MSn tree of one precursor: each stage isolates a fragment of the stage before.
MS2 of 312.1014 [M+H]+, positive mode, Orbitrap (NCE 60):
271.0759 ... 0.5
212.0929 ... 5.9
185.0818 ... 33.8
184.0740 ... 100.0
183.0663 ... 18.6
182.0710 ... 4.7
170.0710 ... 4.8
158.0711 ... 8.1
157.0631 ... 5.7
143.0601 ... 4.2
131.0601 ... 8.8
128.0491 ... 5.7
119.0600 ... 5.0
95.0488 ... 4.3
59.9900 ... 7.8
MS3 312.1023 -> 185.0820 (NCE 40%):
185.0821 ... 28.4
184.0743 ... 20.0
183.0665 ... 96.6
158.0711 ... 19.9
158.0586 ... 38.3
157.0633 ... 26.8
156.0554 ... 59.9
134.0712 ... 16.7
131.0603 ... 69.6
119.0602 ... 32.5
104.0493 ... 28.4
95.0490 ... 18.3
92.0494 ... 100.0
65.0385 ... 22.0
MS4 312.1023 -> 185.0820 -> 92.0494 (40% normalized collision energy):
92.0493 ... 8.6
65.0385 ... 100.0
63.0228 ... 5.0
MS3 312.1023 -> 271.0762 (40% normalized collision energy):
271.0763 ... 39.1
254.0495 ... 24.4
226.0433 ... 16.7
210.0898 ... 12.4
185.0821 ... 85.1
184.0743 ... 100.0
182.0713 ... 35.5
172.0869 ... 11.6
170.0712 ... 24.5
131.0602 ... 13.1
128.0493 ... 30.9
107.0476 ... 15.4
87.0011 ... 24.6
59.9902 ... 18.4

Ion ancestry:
C14H14N7S+ -(C2H3N)-> C12H11N6S+
1. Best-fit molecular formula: C14H13N7S
2. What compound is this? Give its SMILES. CC1=Nn2c(nnc2-c2cnn(-c3ccccc3)c2N)SC1
